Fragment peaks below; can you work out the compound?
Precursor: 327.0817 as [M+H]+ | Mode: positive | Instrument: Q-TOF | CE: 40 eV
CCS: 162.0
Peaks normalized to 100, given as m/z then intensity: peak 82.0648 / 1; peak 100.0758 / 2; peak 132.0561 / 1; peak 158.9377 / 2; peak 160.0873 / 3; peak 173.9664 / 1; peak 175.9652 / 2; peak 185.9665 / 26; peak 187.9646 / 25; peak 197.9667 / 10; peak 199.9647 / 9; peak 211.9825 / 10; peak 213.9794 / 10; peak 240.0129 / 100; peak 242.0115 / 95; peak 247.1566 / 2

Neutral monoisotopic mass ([M+H]+): 327.0817 - 1.0073 = 326.0744 Da
The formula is C13H19BrN4O (+0.6 ppm, RDBE 6).
Interpreting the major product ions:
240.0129 C9H11BrN3+, loss of morpholine (C4H9NO)
211.9825 C7H7BrN3+, loss of C6H13NO
197.9667 C6H5BrN3+, loss of C7H15NO
185.9665 C5H5BrN3+, loss of C8H15NO
Which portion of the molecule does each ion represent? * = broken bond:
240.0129 *CC1CCCN1c1ncncc1Br
211.9825 *CCCN(*)c1ncncc1Br
197.9667 *CCN(*)c1ncncc1Br
185.9665 *CN(*)c1ncncc1Br
Output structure C(C1CCCN1c1ncncc1Br)N1CCOCC1, formula C13H19BrN4O.
